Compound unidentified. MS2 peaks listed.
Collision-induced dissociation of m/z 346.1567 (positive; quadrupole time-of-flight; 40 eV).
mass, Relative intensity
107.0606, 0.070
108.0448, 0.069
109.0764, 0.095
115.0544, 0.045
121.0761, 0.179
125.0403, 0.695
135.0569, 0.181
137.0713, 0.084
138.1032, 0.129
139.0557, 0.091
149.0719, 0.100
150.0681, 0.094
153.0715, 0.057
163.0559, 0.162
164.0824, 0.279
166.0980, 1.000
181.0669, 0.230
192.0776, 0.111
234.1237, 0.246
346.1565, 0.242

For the [M+H]+ case the neutral comes to 346.1567 - 1.0073 = 345.1494 Da.
Formula: C18H20FN3O3, +1.6 ppm, RDBE 10 (one of 59 candidates at 10 ppm).
Sub-formulas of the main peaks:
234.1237 C12H16N3O2+, loss of C6H5FO
181.0669 C10H10FO2+, loss of C8H11N3O
166.0980 C8H12N3O+, loss of C10H9FO2
163.0559 C10H8FO+, loss of C8H13N3O2
125.0403 C7H6FO+, loss of C11H15N3O2
121.0761 C7H9N2+, loss of C11H12FNO3
109.0764 C6H9N2+, loss of C12H12FNO3
Identified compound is 6-[4-(3-fluoro-4-hydroxyphenyl)butanoyl]-2-methyl-2H,3H,5H,6H,7H,8H-pyrido[4,3-c]pyridazin-3-one; C18H20FN3O3; C(CCC(=O)N1CCc2nn(C)c(=O)cc2C1)c1ccc(O)c(F)c1
